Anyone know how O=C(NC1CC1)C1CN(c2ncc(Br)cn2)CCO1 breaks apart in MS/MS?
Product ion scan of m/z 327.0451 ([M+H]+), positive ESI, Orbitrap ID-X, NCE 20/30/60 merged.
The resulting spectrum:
58.0651  0.076; 173.9664  0.033; 185.9663  0.482; 197.9663  0.030; 213.9978  0.270; 223.9822  0.117; 241.9925  1.000; 327.0451  0.528
